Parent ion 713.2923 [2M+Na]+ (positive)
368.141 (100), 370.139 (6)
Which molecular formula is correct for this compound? C18H23N3O2S. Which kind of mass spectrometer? Bruker timsTOF Pro 2. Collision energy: stepped 20/40/60 eV. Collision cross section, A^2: 270.8.
